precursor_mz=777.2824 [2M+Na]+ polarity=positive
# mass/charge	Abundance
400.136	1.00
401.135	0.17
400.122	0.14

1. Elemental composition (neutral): C18H18F3N5O
2. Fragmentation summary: 400.136 C18H18F3N5NaO+
3. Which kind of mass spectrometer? Bruker timsTOF Pro 2
4. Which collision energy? 20 eV
5. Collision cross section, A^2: 266.1
